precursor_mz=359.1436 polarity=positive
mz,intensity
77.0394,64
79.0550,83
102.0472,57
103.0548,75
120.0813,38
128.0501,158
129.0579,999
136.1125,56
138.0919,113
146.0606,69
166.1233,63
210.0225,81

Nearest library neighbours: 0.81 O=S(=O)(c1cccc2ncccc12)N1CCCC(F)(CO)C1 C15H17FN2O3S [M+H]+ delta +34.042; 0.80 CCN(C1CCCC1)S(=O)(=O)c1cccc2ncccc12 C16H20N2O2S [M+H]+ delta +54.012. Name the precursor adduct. [M+H]+. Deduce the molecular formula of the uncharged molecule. C19H22N2O3S. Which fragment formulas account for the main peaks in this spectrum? 138.0919 C8H12NO+; 129.0579 C9H7N+; 128.0501 C9H6N+; 103.0548 C8H7+; 79.0550 C6H7+. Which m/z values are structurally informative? 77.0394 = phenyl. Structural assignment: O=S(=O)(c1cccc2ccncc12)N1CCOC2(CC3CCC2C3)C1. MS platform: Bruker timsTOF Pro 2. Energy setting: 60 eV.
